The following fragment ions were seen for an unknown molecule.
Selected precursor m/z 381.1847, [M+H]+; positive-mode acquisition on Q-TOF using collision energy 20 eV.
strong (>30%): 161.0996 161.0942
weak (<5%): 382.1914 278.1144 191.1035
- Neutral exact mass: 380.1770
- Precursor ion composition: C19H29N2O4S+
- Annotated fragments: 161.0942 C11H13O+
- Assign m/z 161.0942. C11H13O+
- m/z 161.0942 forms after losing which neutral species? C8H16N2O3S
- What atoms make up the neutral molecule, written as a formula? C19H28N2O4S
- Double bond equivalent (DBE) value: 7
- Functional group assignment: amide, sulfonamide, benzene ring, piperidine
- What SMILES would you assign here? CCS(=O)(=O)N1CCC(C(=O)NC2CC(C)(C)Oc3ccccc32)CC1
